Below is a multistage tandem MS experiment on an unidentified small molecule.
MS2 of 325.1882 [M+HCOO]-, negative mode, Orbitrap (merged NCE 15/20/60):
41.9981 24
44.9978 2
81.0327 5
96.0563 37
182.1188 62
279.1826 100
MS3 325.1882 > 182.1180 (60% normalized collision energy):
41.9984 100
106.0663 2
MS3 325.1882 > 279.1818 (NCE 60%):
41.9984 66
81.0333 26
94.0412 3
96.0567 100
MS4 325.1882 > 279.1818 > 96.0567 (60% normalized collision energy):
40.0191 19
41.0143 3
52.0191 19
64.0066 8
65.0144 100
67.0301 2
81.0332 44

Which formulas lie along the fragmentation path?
C15H25N4O4- -(C5H9N3O2)-> C10H16NO2-
C15H25N4O4- -(CH2O2)-> C14H23N4O2- -(C10H17NO2)-> C4H6N3-
- What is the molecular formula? C14H24N4O2
- Structure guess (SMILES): OCC(C)(NC(=O)Nc1ccnn1C)C1CCCCC1
